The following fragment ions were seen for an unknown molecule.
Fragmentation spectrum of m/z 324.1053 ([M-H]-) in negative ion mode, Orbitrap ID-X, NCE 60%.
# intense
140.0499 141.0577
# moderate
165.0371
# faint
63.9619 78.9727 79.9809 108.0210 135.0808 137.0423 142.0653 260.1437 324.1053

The [M-H]- assignment implies a neutral mass of 324.1053 + 1.0073 = 325.1126 Da.
For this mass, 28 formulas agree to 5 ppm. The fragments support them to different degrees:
C12H16FN7OS +1.4 ppm, 94%
C9H17F2N7O2S -2.1 ppm, 98%
C11H15N7O5 -2.7 ppm, 95%
C19H19NO2S -3.3 ppm, 100%
Assigned: C19H19NO2S; ppm error -3.3; rings + double bonds 11.
Diagnostic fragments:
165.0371 C9H9OS-, loss of C10H9NO
142.0653 C10H8N-, loss of C9H10O2S
141.0577 C10H7N-, loss of C9H11O2S
140.0499 C10H6N-, loss of C9H12O2S
Give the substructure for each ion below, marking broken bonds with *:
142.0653 *Nc1cccc2ccccc12
141.0577 *Nc1cccc2ccccc12
140.0499 *Nc1cccc2ccccc12
This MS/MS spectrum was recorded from c1(S(=O)(=O)Nc2cccc3ccccc23)c(C)cc(C)cc1C, which has the formula C19H19NO2S.
